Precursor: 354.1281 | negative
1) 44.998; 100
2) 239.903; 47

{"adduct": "[M+HCOO]-", "formula": "C18H19N3S", "instrument": "Orbitrap ID-X", "collision_energy": "NCE 15%"}
